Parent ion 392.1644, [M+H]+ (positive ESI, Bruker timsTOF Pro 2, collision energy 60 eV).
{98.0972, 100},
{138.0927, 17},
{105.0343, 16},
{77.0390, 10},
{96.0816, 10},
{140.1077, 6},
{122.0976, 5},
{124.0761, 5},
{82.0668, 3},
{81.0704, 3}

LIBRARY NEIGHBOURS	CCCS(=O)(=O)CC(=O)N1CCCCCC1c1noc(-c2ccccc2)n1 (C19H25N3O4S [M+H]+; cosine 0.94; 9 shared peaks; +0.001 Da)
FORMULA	C19H25N3O4S
FRAGMENTS	138.0927 C8H12NO+; 105.0343 C7H5O+; 98.0972 C6H12N+
SMILES	CC(C)S(=O)(=O)CC(=O)N1CCCCCC1c1noc(-c2ccccc2)n1
NAME	1-[2-(5-phenyl-1,2,4-oxadiazol-3-yl)azepan-1-yl]-2-(propane-2-sulfonyl)ethan-1-one
